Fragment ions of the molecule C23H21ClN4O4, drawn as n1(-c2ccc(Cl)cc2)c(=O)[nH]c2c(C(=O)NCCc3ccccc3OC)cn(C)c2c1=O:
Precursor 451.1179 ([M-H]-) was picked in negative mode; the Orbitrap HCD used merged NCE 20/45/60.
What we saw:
121.0402 43
149.0226 41
164.0458 43
272.1398 19
274.0379 46
283.0956 26
317.0435 28
451.1176 100
